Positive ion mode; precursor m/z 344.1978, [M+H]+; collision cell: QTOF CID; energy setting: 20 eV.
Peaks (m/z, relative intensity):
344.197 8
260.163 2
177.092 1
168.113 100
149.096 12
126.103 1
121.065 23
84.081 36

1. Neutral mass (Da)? 343.1896
2. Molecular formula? C19H25N3O3
3. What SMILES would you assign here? COc1ccc(CC(C)C(=O)N2CCCCC2c2noc(C)n2)cc1
4. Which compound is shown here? 3-(4-methoxyphenyl)-2-methyl-1-[2-(5-methyl-1,2,4-oxadiazol-3-yl)piperidin-1-yl]propan-1-one
